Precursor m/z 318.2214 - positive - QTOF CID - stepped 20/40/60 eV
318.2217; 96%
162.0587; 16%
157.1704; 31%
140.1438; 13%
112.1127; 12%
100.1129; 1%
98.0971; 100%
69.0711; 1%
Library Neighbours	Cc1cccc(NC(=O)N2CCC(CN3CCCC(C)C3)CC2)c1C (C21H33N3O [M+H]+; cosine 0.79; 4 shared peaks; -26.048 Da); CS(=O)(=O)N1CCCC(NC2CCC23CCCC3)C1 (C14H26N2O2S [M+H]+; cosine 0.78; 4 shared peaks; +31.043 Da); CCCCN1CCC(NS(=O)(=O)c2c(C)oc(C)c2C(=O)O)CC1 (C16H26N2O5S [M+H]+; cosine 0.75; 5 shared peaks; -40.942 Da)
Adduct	[M+H]+
Formula	C15H31N3O2S
Fragments	162.0587 C6H12NO2S+, 157.1704 C9H21N2+, 98.0971 C6H12N+
Smiles	CC1CCCCN1CCCNS(=O)(=O)CC1CCNCC1
